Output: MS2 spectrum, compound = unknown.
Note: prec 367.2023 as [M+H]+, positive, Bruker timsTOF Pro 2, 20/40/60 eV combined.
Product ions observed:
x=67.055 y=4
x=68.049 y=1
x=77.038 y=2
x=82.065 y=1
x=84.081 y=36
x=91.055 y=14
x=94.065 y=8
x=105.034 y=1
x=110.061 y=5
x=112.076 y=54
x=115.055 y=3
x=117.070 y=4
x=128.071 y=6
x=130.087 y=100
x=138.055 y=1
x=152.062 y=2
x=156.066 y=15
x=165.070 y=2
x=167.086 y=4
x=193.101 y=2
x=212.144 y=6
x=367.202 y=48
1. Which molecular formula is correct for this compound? C22H26N2O3
2. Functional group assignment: carboxylic acid, urea, benzene ring, piperidine
3. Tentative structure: O=C(O)C1CCN(C(=O)NCCC(c2ccccc2)c2ccccc2)CC1
4. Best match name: 1-[(3,3-diphenylpropyl)carbamoyl]piperidine-4-carboxylic acid
